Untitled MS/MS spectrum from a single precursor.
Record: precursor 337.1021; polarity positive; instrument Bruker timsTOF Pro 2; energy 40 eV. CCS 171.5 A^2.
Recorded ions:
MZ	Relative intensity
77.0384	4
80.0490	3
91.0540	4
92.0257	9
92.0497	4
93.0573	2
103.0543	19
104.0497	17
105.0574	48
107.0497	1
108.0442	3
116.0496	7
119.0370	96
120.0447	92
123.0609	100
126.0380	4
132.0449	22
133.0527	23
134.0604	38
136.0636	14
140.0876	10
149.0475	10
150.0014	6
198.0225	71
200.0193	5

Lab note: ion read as [M+H]+, so M = 337.1021 - 1.0073 = 336.0948 Da.
Formula: C16H17FN2O3S, +1.3 ppm, RDBE 9 (one of 93 candidates at 10 ppm).
Given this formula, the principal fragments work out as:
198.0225 C8H8NO3S+, loss of C8H10FN
123.0609 C8H8F+, loss of C8H10N2O3S
120.0447 C7H6NO+, loss of C9H12FNO2S
119.0370 C7H5NO+, loss of C9H13FNO2S
105.0574 C7H7N+, loss of C9H11FNO3S
Explained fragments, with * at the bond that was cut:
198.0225 *C(=O)c1ccccc1NS(C)(=O)=O
123.0609 *CCc1ccccc1F
The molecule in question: N-[2-(2-fluorophenyl)ethyl]-2-methanesulfonamidobenzamide (C16H17FN2O3S), SMILES CS(=O)(=O)Nc1ccccc1C(=O)NCCc1ccccc1F.
A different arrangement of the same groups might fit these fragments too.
